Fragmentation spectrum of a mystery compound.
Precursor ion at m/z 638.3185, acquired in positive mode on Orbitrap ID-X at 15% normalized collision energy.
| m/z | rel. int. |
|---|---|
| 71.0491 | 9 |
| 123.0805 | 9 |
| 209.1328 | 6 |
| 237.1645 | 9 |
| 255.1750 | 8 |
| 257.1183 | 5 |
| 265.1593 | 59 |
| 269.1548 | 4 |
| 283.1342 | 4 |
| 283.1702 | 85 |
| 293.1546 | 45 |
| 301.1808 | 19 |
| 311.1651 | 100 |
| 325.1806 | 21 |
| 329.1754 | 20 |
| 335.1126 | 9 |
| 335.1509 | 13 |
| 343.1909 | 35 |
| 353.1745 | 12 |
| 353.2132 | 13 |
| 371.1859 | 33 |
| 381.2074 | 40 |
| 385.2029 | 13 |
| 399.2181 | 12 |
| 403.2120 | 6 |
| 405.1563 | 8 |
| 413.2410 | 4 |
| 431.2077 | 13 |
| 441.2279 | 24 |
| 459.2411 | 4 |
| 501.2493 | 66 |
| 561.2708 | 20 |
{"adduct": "[M+NH4]+", "formula": "C32H44O12", "smiles": "C=C1C(OC(C)=O)C(OC(=O)C(C)C)C(=O)C(C)(C)C=CC(C)C(=O)C2(OC(C)=O)CC(C)C(OC(C)=O)C2C1OC(C)=O"}
